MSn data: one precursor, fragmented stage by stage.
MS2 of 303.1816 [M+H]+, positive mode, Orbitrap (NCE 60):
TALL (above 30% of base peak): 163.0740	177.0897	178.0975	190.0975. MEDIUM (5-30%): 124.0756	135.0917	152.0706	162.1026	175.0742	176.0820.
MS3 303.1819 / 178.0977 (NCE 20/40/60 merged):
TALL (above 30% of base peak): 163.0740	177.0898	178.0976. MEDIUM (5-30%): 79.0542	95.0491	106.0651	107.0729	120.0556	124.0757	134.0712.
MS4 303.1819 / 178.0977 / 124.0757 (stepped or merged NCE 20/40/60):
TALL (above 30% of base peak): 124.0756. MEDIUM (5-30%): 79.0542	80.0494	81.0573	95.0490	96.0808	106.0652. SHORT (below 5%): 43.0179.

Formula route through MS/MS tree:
C16H23N4O2+, minus C7H11NO gives C9H12N3O+, minus C2H2N2 gives C7H10NO+
formula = C16H22N4O2
smiles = n1c(C)cc(C)c2c(OCC(=O)N3CCC3(C)C)nn(C)c12
